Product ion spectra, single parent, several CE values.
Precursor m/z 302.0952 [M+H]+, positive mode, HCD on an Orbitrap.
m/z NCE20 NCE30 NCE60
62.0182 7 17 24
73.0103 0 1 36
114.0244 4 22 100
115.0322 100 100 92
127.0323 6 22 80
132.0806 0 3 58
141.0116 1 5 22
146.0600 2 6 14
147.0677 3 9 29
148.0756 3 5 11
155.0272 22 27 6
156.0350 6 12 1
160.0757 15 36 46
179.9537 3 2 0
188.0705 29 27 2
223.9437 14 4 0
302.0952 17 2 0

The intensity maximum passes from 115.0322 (C4H7N2S+) at low energy to 114.0244 (C4H6N2S+) at high energy.
- Molecular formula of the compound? C15H15N3O2S
- Enter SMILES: c1(OCC(=O)Nc2ncc(C)s2)cccc2c1ccn2C
